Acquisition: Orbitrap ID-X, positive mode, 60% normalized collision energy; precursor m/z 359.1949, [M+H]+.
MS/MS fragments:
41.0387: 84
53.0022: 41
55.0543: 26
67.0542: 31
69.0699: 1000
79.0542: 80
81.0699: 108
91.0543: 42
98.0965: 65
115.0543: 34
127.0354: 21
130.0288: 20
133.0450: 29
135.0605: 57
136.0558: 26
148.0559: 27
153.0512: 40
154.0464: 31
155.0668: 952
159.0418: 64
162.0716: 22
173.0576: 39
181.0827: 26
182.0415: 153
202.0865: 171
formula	C18H25F3N2O2
groups	alcohol; urea; benzene ring; trifluoromethyl
smiles	CC(CCNC(=O)N1CC(C(C)(C)O)C1)c1cccc(C(F)(F)F)c1
